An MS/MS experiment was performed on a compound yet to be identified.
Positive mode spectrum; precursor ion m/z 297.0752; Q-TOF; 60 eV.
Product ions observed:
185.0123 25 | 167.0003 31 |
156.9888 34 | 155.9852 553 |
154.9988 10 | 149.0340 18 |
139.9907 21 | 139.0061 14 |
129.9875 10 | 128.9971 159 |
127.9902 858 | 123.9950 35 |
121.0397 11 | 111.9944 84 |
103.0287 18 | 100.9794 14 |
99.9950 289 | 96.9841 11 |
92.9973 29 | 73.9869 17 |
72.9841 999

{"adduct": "[M+H]+", "formula": "C12H13ClN4O3", "smiles": "CCOc1ncc(C(=O)NCc2noc(C)n2)cc1Cl", "name": "5-chloro-6-ethoxy-N-[(5-methyl-1,2,4-oxadiazol-3-yl)methyl]pyridine-3-carboxamide"}
